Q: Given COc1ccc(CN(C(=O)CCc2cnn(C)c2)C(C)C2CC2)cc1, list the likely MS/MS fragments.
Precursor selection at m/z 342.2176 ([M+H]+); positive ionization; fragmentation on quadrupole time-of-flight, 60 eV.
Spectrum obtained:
77.039	175	C6H5+
78.046	107	C6H6+
91.055	145	C7H7+
95.061	74	C5H7N2+
106.042	31
121.066	999	C8H9O+
Ion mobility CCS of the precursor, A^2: 178.8
